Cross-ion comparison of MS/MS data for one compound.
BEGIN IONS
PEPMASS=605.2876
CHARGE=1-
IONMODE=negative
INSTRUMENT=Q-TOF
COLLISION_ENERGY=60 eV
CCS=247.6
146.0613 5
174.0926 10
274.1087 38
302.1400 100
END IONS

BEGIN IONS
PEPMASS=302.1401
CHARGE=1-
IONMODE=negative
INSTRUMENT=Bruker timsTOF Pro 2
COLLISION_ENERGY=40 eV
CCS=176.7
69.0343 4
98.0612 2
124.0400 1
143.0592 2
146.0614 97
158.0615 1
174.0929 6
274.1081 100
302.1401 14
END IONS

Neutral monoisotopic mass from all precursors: 303.1474 from 605.2876 as [2M-H]-; 303.1474 from 302.1401 as [M-H]-.
formula	C17H21NO4
fragments	from the [2M-H]- precursor, 302.1400 C17H20NO4-, 274.1087 C15H16NO4-, 174.0926 C11H12NO-, 146.0613 C9H8NO-
smiles	C1CN(C(=O)C2(c3ccccc3)CCC2)CCC1(O)C(=O)O
